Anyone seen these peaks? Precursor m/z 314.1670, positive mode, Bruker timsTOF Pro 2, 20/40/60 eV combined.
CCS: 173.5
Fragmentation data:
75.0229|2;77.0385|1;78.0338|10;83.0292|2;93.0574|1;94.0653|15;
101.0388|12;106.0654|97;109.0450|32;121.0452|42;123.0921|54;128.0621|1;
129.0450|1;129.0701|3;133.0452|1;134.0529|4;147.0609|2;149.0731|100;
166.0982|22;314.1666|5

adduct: [M+H]+
formula: C18H20FN3O
smiles: O=C(NCCc1ccccn1)NC1(c2ccc(F)cc2)CCC1
